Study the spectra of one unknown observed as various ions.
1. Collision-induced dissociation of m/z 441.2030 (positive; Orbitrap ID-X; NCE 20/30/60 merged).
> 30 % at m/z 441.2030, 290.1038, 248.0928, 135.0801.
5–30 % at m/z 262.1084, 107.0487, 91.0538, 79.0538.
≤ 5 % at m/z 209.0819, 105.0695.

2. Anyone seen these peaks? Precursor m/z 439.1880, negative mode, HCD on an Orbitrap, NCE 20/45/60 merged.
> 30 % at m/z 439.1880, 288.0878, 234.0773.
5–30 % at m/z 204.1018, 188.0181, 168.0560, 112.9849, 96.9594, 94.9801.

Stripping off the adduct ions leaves 440.1957 from 441.2030 as [M+H]+, 440.1953 from 439.1880 as [M-H]-.
Formula: C25H24N6O2
Fragments: from the [M+H]+ precursor, 290.1038 C16H12N5O+; 248.0928 C14H10N5+; 135.0801 C9H11O+; 107.0487 C7H7O+; 79.0538 C6H7+
Smiles: CCOc1cccc(CNC(=O)CCc2nnc3c4cc(-c5ccccc5)nn4ccn23)c1
